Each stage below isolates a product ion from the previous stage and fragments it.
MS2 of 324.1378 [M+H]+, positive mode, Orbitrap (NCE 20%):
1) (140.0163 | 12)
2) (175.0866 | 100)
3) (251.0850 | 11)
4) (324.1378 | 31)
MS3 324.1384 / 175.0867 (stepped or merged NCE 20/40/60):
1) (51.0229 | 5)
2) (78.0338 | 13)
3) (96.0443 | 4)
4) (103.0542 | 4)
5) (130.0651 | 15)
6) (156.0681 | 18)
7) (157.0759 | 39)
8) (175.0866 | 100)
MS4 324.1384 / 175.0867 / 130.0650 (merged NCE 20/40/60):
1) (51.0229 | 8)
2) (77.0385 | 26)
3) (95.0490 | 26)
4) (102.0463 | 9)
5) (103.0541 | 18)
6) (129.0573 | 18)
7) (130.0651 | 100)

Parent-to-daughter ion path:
C15H22N3O3S+, minus C5H11NO2S gives C10H11N2O+, minus CH3NO gives C9H8N+
Q: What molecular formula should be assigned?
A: C15H21N3O3S
Q: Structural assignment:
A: CS(=O)(=O)C1CCN(C(=O)c2cccnc2N2CCCC2)C1
